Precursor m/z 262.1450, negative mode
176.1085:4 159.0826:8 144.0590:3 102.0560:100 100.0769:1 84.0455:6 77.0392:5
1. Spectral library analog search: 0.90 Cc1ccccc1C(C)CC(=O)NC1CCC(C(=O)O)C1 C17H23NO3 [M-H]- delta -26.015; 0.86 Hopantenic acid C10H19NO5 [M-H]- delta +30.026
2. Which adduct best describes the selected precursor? [M-H]-
3. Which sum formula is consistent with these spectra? C15H21NO3
4. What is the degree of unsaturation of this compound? 6
5. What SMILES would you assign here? CC(C)(CC(=O)NCCCC(=O)O)c1ccccc1
6. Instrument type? Bruker timsTOF Pro 2
7. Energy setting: 40 eV
8. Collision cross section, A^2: 165.7
